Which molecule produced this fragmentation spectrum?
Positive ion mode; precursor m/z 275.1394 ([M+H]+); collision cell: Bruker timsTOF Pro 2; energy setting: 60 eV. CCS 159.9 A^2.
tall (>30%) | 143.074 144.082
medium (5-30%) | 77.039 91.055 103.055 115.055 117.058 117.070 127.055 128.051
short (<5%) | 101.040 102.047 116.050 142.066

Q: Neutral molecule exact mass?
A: 274.1317
Q: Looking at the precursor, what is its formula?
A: C15H19N2O3+
Q: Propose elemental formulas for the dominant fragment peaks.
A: 144.082 C10H10N+, 143.074 C10H9N+, 128.051 C9H6N+
Q: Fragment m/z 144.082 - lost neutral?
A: C5H9NO3
Q: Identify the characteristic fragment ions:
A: 77.039 = phenyl
Q: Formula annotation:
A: C15H18N2O3
Q: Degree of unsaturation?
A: 8
Q: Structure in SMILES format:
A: Cn1cc(CCC(=O)NCCC(=O)O)c2ccccc21
